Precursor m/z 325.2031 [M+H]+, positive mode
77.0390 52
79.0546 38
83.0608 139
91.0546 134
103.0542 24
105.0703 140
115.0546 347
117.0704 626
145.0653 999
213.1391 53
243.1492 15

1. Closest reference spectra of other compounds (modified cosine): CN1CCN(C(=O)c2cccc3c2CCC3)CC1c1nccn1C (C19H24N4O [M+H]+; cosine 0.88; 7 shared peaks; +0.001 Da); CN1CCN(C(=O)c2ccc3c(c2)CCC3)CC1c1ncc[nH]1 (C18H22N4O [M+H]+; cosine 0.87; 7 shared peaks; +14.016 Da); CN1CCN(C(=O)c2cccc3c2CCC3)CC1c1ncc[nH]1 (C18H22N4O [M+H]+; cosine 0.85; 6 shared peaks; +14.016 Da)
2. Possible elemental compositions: C19H24N4O (+2.5 ppm), C15H29FO6 (+3.1 ppm), C11H28N6O3S (+4.5 ppm), C16H28N4OS (-7.9 ppm); 24 CHNOPSFCl formulas within 10 ppm
3. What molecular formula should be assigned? C19H24N4O
4. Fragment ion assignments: 145.0653 C10H9O+; 117.0704 C9H9+; 115.0546 C9H7+
5. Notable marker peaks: 91.0546 = benzyl/tropylium, 77.0390 = phenyl
6. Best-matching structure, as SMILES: CN1CCN(C(=O)c2ccc3c(c2)CCC3)CC1c1nccn1C
7. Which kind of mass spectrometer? Bruker timsTOF Pro 2
8. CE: 60 eV
9. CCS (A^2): 180.4
